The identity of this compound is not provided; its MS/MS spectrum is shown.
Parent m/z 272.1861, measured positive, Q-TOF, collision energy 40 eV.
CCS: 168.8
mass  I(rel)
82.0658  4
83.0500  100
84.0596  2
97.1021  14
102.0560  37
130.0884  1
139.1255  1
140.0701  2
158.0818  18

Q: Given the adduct [M+H]+, what is the neutral mass? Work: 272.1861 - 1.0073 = 271.1788 Da.
Mass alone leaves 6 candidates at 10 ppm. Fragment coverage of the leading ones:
C14H25NO4 +1.7 ppm, 98%
C15H21N5 -3.2 ppm, 10%
C12H22FN5O -7.4 ppm, 78%
The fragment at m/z 102.0560 argues against C12H22FN5O, since only C14H25NO4 gives a fit, namely C4H8NO2+.
Looks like C14H25NO4 is the answer: fragments fit, +1.7 ppm, RDBE 3.
Reading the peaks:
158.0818 C7H12NO3+, loss of C7H14O
102.0560 C4H8NO2+, loss of C10H18O2
97.1021 C7H13+, loss of C7H13NO4
83.0500 C5H7O+, loss of C9H19NO3
82.0658 C5H8N+, loss of C9H18O4
Bond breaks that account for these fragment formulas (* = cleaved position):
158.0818 *CC(=O)NC(C)C(C)C(=O)O
97.1021 *C1CCC(C)CC1
83.0500 *C(=O)C(C)C(*)C
What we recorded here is 2-methyl-3-{2-[(4-methylcyclohexyl)oxy]acetamido}butanoic acid, with formula C14H25NO4 and SMILES CC1CCC(OCC(=O)NC(C)C(C)C(=O)O)CC1.
